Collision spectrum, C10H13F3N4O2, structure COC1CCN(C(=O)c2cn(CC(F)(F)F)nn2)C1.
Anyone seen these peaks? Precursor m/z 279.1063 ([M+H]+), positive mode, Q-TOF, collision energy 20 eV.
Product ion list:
strong (>30%): 100.076 152.033
medium (5-30%): 68.050 70.066 100.040 102.092 176.069 182.043 191.079 223.105 251.100
weak (<5%): 150.017
CCS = 155.3
